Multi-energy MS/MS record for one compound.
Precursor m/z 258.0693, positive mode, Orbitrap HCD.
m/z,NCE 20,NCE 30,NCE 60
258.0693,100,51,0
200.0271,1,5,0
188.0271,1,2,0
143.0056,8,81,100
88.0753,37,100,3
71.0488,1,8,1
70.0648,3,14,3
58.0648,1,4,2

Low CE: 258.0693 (C12H14ClFNO2+) most intense. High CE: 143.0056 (C7H5ClF+) most intense.
Adduct	[M+H]+
Fragments	143.0056 C7H5ClF+, 88.0753 C4H10NO+, 70.0648 C4H8N+
Formula	C12H13ClFNO2
Smiles	O=C(Cc1c(F)cccc1Cl)N1CC(CO)C1
